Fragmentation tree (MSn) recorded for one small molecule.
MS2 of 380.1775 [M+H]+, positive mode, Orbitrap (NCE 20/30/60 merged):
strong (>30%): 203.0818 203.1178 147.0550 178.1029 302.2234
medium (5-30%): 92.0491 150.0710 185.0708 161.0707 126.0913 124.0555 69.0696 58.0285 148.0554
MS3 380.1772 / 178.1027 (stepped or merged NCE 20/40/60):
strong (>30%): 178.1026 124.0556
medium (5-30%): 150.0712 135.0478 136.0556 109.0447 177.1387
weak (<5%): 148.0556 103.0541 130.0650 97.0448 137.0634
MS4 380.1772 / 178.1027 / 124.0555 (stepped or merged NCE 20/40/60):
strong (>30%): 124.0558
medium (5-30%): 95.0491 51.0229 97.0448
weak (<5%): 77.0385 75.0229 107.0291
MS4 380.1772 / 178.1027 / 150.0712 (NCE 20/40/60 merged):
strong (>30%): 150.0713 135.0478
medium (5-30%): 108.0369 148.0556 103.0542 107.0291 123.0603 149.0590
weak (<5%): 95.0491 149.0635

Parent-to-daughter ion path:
C22H23FN3O2+, minus C11H10N2O2 gives C11H13FN+, minus C4H6 gives C7H7FN+
C22H23FN3O2+, minus C11H10N2O2 gives C11H13FN+, minus C2H4 gives C9H9FN+
1. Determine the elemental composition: C22H22FN3O2
2. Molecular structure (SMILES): O=C(CCCc1ccc2[nH]c(=O)[nH]c2c1)N1CC2(CCC2)c2c(F)cccc21
